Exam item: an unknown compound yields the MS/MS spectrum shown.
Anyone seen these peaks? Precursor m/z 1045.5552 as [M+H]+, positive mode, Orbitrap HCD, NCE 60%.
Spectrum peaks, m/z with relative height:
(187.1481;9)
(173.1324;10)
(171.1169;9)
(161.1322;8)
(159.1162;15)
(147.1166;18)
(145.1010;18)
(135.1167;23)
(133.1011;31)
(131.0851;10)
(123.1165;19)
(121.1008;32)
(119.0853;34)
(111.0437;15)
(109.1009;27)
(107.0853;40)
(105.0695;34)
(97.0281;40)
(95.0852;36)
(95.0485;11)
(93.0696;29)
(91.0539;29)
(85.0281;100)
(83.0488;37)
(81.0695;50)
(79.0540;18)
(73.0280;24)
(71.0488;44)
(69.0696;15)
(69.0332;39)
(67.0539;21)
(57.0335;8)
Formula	C52H84O21
Smiles	CC(C)=CC1CC(C)(O)C2C3CCC4C5(C)CCC(OC6OCC(O)C(OC7OC(CO)C(O)C(O)C7OC7OCC(O)C(O)C7O)C6OC6OC(C)C(O)C(O)C6O)C(C)(C)C5CCC4(C)C34COC2(C4)O1
Name	Jujuboside B
